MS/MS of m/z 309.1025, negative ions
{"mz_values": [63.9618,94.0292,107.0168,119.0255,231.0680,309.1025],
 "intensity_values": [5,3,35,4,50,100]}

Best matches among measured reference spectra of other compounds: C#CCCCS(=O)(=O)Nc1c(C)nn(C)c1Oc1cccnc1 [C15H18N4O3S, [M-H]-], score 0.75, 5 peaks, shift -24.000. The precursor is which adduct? [M-H]-. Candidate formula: C13H18N4O3S. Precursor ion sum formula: C13H17N4O3S-. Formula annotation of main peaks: 107.0168 C3H7O2S-, 94.0292 C5H4NO-, 63.9618 O2S-. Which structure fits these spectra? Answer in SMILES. CCCS(=O)(=O)Nc1c(C)nn(C)c1Oc1cccnc1. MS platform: Bruker timsTOF Pro 2. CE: stepped 20/40/60 eV. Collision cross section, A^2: 170.2.
